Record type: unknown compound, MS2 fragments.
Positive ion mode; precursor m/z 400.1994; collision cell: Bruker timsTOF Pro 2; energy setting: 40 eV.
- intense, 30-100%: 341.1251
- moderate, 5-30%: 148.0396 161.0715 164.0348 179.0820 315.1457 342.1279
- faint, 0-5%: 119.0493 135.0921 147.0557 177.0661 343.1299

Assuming [M+H]+, what neutral mass results? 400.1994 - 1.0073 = 399.1921 Da.
Note: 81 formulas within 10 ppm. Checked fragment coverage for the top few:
C18H30N3O5P -0.5 ppm, 87%
C17H26FN5O5 +0.8 ppm, 86%
C19H30ClN3O4 -0.9 ppm, 89%
C20H25N5O4 +3.7 ppm, 89%
C18H27F2N5OS +4.2 ppm, 89%
Fragment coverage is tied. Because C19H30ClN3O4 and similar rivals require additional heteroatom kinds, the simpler C20H25N5O4 is chosen (+3.7 ppm; RDBE 11).
Proposed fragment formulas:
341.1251 C17H17N4O4+, loss of C3H9N
315.1457 C16H19N4O3+, loss of C4H7NO
179.0820 C9H11N2O2+, loss of C11H15N3O2
164.0348 C8H6NO3+, loss of C12H20N4O
161.0715 C9H9N2O+, loss of C11H17N3O3
Putative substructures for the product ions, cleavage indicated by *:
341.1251 *C(=O)c1cnn2c1CC(CNC(=O)c1cccc(C)c1[N+](=O)[O-])CC2
315.1457 *c1cnn2c1CC(CNC(=O)c1cccc(C)c1[N+](=O)[O-])CC2
179.0820 *CNC(=O)c1cccc(C)c1[N+](*)=O
164.0348 *C(=O)c1cccc(C)c1[N+](=O)[O-]
With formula C20H25N5O4, the structure that explains the spectrum is Cc1cccc(C(=O)NCC2CCn3ncc(C(=O)NC(C)C)c3C2)c1[N+](=O)[O-].
Similar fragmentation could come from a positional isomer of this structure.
